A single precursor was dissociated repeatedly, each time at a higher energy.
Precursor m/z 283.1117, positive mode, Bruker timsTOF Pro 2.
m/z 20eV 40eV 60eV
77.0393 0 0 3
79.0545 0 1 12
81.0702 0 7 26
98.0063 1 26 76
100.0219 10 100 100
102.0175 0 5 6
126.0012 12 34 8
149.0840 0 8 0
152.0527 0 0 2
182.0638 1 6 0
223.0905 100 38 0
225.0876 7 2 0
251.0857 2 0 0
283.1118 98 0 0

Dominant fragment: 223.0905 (C11H15N2OS+) at low energy, 100.0219 (C4H6NS+) at high energy.
ADDUCT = [M+H]+
FORMULA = C13H18N2O3S
SMILES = COC(=O)C1(NC(=O)c2cnc(C)s2)CCCCC1
